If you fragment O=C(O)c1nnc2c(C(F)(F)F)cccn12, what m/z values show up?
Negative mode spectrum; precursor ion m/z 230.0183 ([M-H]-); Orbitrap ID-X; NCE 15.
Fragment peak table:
strong (>30%): 186.0276
medium (5-30%): 166.0214 178.0139
weak (<5%): 146.0154
